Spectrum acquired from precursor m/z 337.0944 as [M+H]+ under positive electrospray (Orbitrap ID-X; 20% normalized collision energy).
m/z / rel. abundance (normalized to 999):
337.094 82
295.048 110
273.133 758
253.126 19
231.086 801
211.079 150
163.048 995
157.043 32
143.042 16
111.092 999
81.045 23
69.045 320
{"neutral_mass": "336.0868", "precursor_ion": "C12H16F3N4O2S+", "formula": "C12H15F3N4O2S", "rdbe": "6", "smiles": "CC(C)n1ccnc1S(=O)(=O)Cc1cc(C(F)(F)F)nn1C"}
